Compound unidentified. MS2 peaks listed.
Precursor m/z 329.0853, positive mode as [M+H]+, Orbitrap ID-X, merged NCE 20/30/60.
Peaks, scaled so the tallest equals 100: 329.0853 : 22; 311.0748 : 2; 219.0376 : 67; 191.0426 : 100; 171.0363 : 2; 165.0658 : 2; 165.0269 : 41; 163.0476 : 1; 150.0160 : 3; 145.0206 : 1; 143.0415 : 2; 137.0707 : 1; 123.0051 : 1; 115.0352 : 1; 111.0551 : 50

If [M+H]+ is correct, the neutral compound is 329.0853 - 1.0073 = 328.0780 Da.
Taking C13H11F3N4O3 from the 43 candidates at 5 ppm (-0.9 ppm error, RDBE 9).
Main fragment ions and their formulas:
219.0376 C8H6F3N2O2+, loss of C5H6N2O
191.0426 C7H6F3N2O+, loss of C6H6N2O2
165.0269 C5H4F3N2O+, loss of C8H8N2O2
111.0551 C5H7N2O+, loss of C8H5F3N2O2
Candidate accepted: CC(C(=O)Nc1ncccc1O)n1nc(C(F)(F)F)ccc1=O, C13H11F3N4O3.
